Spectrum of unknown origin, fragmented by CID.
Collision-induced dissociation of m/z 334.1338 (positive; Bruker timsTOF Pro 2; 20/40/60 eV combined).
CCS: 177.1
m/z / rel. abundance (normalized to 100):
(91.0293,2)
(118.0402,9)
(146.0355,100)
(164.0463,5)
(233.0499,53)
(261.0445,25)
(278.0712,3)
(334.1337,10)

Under [M+H]+, neutral M equals 334.1338 - 1.0073 = 333.1265 Da.
Of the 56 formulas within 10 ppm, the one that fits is C15H19N5O2S (+1.7 ppm, RDBE 9).
Assigned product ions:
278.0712 C11H12N5O2S+, loss of butene (C4H8)
261.0445 C11H9N4O2S+, loss of C4H11N
233.0499 C10H9N4OS+, loss of C5H11NO
146.0355 C7H4N3O+, loss of C8H16N2OS
118.0402 C6H4N3+, loss of C9H16N2O2S
Verdict: CC(C)(C)NC(=O)C1CSCN1C(=O)c1cn2cccnc2n1 (formula C15H19N5O2S).
